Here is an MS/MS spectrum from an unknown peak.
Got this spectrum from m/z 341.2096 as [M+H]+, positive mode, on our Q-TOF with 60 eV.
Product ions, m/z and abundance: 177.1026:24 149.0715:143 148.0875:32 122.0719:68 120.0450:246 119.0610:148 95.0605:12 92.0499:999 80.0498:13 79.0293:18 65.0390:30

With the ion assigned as [M+H]+, the free molecule has mass 341.2096 - 1.0073 = 340.2023.
At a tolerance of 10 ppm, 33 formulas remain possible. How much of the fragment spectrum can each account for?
C15H25FN6O2 +0.1 ppm, 100%
C16H29N4O2P -1.4 ppm, 100%
C18H24N6O +3.4 ppm, 100%
C17H28N2O5 +7.4 ppm, 100%
Both C18H24N6O and C17H28N2O5 account for the product ions equally. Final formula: C18H24N6O (+3.4 ppm, RDBE 10).
Assigned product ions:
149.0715 C8H9N2O+, loss of C10H16N4
148.0875 C8H10N3+, loss of C10H15N3O
122.0719 C6H8N3+, loss of C12H17N3O
120.0450 C7H6NO+, loss of C11H19N5
119.0610 C7H7N2+, loss of C11H18N4O
92.0499 C6H6N+, loss of C12H19N5O
65.0390 C5H5+, loss of C13H20N6O
Assigned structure Cc1cccc(C(=O)NCCCN2CCN(c3ncccn3)CC2)n1; molecular formula C18H24N6O.
